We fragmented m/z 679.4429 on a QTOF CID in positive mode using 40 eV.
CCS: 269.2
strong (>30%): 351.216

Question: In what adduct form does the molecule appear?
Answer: [2M+Na]+
Question: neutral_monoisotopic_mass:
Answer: 328.2263
Question: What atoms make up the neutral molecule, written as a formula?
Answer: C19H28N4O
Question: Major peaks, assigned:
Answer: 351.216 C19H28N4NaO+
